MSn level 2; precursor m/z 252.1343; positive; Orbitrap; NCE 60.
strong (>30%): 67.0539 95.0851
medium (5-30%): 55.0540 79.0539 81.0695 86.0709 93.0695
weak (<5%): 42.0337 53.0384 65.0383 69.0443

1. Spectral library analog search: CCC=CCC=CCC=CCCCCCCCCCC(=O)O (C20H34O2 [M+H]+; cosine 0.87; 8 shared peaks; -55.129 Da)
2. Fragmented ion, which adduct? [M+H-H2O]+
3. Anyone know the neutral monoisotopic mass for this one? 269.1376
4. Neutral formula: C12H19N3O4
5. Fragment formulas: 95.0851 C7H11+, 93.0695 C7H9+, 81.0695 C6H9+, 67.0539 C5H7+, 55.0540 C4H7+
6. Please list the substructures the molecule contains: amide; alcohol
7. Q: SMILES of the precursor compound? O=C(CC1(O)CCCCC1)NCCc1nc(=O)o[nH]1
8. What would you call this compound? 2-(1-hydroxycyclohexyl)-N-[2-(5-oxo-2,5-dihydro-1,2,4-oxadiazol-3-yl)ethyl]acetamide
